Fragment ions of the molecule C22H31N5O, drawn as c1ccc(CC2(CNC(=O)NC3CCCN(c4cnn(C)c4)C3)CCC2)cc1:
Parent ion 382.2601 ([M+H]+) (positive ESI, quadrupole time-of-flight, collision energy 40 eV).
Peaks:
91.0552 <3> [C7H7+]
108.0564 <4> [C5H6N3+]
136.0879 <6> [C7H10N3+]
164.1193 <100> [C9H14N3+]
207.1248 <19> [C10H15N4O+]
Collision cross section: 196.2
